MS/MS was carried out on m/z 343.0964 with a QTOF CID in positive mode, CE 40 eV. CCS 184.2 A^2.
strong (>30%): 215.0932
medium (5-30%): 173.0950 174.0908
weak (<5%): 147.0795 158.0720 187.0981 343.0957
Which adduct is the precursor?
[M+H]+
Formula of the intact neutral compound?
C17H15ClN4O2
Assigned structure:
Cn1cnnc1-c1cccc(NC(=O)COc2ccccc2Cl)c1
Structure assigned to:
2-(2-chlorophenoxy)-N-[3-(4-methyl-4H-1,2,4-triazol-3-yl)phenyl]acetamide
